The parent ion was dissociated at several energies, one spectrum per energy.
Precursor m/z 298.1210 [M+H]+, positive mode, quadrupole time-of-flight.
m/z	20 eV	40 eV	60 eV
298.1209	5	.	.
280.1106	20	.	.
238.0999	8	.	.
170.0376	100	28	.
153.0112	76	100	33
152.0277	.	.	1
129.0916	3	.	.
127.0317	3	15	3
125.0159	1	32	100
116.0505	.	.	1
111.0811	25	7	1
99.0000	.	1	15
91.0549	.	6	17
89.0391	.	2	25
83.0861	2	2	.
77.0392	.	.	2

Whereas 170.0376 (C8H9ClNO+) is the most intense fragment under gentle conditions, 125.0159 (C7H6Cl+) prevails under harsh ones.
FRAGMENTS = 280.1106 C15H19ClNO2+, 170.0376 C8H9ClNO+, 153.0112 C8H6ClO+, 127.0317 C7H8Cl+, 125.0159 C7H6Cl+, 111.0811 C7H11O+, 91.0549 C7H7+, 89.0391 C7H5+
FORMULA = C15H20ClNO3
NAME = 3-[(2-chloro-3-methylphenyl)formamido]-3,4-dimethylpentanoic acid
SMILES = Clc1c(C)cccc1C(=O)NC(C)(CC(=O)O)C(C)C
